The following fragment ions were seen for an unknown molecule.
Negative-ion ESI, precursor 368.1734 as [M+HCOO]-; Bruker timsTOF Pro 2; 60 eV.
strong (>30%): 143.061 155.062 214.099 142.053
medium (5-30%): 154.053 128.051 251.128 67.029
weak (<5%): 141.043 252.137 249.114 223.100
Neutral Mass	323.1746
Precursor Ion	C19H22N5O3-
Fragments	214.099 C12H12N3O-; 155.062 C10H7N2-; 154.053 C10H6N2-; 143.061 C9H7N2-; 128.051 C9H6N-; 67.029 C3H3N2-
Formula	C18H21N5O
Rdbe	11
Groups	amide, aniline nitrogen, benzene ring, pyridine, pyrazole
Smiles	CCNC(=O)c1cc(NCc2ccnn2CC)nc2ccccc12
